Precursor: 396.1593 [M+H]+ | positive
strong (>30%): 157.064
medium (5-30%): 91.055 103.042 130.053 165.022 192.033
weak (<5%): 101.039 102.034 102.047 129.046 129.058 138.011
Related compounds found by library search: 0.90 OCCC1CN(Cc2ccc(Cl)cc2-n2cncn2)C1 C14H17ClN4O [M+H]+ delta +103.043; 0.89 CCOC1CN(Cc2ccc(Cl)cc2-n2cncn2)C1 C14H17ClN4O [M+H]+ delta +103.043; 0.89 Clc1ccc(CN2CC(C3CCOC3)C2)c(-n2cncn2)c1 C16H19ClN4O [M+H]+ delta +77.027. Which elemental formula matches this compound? C21H22ClN5O. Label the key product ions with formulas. 192.033 C9H7ClN3+; 157.064 C11H9O+; 103.042 C7H5N+; 102.047 C8H6+; 91.055 C7H7+. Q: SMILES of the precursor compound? O=C(Cc1ccccc1)N1CCN(Cc2ccc(Cl)cc2-n2cncn2)CC1. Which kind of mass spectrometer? Bruker timsTOF Pro 2. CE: 60 eV. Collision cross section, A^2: 193.3.
